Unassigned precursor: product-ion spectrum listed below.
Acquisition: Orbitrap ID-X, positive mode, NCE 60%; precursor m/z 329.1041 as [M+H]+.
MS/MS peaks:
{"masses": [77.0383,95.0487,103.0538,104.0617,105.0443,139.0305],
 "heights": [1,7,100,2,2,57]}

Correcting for [M+H]+, the parent compound comes out at 329.1041 - 1.0073 = 328.0968 Da.
Accurate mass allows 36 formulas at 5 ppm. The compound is C18H17ClN2O2 (-3.1 ppm, 11 rings plus double bonds).
Annotated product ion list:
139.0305 C8H8Cl+, loss of C10H10N2O2
103.0538 C8H7+, loss of C10H11ClN2O2
Fragment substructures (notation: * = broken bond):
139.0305 *CCc1ccccc1Cl
103.0538 *CCc1ccccc1*
These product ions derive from O=C1CC(NCCc2ccccc2Cl)C(=O)N1c1ccccc1, molecular formula C18H17ClN2O2.
